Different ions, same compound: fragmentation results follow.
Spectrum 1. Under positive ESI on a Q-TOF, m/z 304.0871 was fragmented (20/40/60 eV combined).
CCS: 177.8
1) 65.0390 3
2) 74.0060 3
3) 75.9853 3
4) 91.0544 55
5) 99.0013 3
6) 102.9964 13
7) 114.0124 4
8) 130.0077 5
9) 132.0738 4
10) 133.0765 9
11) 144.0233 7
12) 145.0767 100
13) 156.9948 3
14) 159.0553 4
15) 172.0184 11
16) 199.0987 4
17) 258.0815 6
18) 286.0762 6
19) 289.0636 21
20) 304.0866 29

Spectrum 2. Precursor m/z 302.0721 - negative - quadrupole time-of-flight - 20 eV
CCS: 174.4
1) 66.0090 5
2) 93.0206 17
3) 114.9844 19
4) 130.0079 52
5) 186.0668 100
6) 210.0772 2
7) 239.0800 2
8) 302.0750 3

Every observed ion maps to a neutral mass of 303.0798 from 304.0871 as [M+H]+; 303.0794 from 302.0721 as [M-H]-.
FORMULA: C13H13N5O2S
FRAGMENTS: from the [M+H]+ precursor, 289.0636 C12H11N5O2S+, 145.0767 C9H9N2+, 144.0233 C4H6N3OS+, 133.0765 C8H9N2+, 91.0544 C7H7+
SMILES: Cc1cccc(-c2noc(Cn3cnnc3S(C)=O)n2)c1
NAME: 5-[(3-methanesulfinyl-4H-1,2,4-triazol-4-yl)methyl]-3-(3-methylphenyl)-1,2,4-oxadiazole
